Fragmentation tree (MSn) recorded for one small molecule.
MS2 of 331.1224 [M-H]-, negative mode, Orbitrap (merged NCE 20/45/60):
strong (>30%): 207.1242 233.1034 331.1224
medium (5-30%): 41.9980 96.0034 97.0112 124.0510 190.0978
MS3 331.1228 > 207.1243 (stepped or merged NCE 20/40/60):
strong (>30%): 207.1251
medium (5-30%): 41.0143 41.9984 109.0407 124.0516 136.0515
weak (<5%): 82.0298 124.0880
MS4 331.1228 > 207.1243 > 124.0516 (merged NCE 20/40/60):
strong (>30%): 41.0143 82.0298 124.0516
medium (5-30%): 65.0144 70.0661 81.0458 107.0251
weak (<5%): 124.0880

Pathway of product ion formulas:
C16H19N4O2S- -(C6H4OS)-> C10H15N4O- -(C5H9N)-> C5H6N3O-
Q: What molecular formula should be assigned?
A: C16H20N4O2S
Q: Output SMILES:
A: Cc1cc(=O)nc(N2CCC(NC(=O)Cc3cccs3)CC2)[nH]1
